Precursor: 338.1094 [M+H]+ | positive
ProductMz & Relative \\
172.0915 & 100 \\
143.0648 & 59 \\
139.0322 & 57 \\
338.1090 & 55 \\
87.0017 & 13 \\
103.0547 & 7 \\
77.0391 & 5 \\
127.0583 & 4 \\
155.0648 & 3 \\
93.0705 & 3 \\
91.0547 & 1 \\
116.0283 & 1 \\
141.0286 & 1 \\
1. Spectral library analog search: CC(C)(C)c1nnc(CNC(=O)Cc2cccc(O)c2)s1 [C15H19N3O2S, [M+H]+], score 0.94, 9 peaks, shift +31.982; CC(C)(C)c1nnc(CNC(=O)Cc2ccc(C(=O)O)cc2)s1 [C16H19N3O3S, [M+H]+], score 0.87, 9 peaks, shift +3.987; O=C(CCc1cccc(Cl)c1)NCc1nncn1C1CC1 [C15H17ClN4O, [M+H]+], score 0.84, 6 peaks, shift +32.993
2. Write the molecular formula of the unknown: C16H20ClN3OS
3. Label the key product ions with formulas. 172.0915 C7H14N3S+; 143.0648 C6H11N2S+; 139.0322 C6H7N2S+; 103.0547 C8H7+; 87.0017 C2H3N2S+
4. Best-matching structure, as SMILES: Cc1ccc(CC(=O)NCc2nnc(C(C)(C)C)s2)cc1Cl
5. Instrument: Bruker timsTOF Pro 2
6. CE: 20/40/60 eV combined
7. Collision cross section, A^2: 183.8
